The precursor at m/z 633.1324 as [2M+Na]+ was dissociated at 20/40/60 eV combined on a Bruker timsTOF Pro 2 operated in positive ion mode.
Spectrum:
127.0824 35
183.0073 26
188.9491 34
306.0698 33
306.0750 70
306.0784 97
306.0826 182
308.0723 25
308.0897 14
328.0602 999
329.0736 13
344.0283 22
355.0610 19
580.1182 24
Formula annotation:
C15H15NO4S
